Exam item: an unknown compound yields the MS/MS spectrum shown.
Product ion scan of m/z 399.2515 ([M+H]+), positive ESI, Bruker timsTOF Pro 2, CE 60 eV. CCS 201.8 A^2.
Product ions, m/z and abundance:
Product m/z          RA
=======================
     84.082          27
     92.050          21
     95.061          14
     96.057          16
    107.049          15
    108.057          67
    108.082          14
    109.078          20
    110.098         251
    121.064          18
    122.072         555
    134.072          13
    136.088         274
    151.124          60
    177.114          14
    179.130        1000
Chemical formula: C21H30N6O2. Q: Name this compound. N-{[(2-ethylphenyl)carbamoyl]methyl}-N-methyl-2-[4-(4H-1,2,4-triazol-3-yl)piperidin-1-yl]propanamide. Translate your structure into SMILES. c1nnc(C2CCN(C(C)C(=O)N(C)CC(=O)Nc3ccccc3CC)CC2)[nH]1.
